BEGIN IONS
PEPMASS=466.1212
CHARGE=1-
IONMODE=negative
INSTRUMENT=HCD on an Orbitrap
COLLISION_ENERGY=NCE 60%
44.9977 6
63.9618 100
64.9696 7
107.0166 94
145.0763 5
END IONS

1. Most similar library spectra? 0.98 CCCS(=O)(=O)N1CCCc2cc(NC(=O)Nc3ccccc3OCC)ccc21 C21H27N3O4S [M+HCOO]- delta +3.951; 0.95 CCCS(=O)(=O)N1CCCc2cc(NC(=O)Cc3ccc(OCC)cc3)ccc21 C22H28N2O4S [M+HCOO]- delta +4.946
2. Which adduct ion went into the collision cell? [M+HCOO]-
3. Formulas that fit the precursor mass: C20H24ClN3O3S (+0.7 ppm), C14H25F2NO9S (+2.8 ppm), C17H22ClF2N3O5 (+3.3 ppm); 100 CHNOPSFCl formulas within 5 ppm
4. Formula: C20H24ClN3O3S
5. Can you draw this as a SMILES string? CCCS(=O)(=O)N1CCCc2cc(NC(=O)NCc3ccc(Cl)cc3)ccc21
